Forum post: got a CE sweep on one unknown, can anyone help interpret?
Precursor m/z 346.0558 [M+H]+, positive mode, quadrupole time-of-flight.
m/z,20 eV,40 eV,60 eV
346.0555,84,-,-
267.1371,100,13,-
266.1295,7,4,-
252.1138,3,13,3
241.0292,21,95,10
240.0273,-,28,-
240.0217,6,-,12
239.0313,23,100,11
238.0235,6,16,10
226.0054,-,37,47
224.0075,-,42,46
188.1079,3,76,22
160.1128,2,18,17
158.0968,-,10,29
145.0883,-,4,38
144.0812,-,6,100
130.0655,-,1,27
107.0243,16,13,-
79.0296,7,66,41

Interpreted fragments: 267.1371 C16H17N3O+; 252.1138 C15H14N3O+; 239.0313 C11H14BrN+; 238.0235 C11H13BrN+; 224.0075 C10H11BrN+; 188.1079 C12H14NO+; 160.1128 C11H14N+; 158.0968 C11H12N+
Determine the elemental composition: C16H16BrN3O
Structure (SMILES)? CCc1cc(Br)cc2c1N(C(=O)c1cnccn1)CCC2
